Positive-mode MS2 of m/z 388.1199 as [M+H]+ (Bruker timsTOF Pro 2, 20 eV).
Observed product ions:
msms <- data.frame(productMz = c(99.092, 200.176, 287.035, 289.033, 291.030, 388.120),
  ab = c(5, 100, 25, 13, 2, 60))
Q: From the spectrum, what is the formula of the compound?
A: C17H23Cl2N3O3
Q: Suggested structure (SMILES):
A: CCC(C)NC(=O)CN1CCN(C(=O)c2c(O)cc(Cl)cc2Cl)CC1
